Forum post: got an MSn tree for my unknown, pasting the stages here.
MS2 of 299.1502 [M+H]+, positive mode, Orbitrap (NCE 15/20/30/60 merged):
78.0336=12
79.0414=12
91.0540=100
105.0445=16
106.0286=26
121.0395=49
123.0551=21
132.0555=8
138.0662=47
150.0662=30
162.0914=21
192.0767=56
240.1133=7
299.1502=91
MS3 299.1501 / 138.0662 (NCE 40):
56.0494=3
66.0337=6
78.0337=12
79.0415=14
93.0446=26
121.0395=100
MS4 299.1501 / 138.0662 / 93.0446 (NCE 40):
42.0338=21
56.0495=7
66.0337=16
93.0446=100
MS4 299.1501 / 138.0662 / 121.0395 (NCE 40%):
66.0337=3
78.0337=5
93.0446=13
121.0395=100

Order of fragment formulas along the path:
C16H19N4O2+, minus C10H11NO gives C6H8N3O+, minus CH3NO gives C5H5N2+
C16H19N4O2+, minus C10H11NO gives C6H8N3O+, minus H3N gives C6H5N2O+
Which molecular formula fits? C16H18N4O2
Superclass/class: Pyridines and derivatives / Pyridinecarboxylic acids and derivatives
Which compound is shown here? Nialamide
Tentative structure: O=C(CCNNC(=O)c1ccncc1)NCc1ccccc1
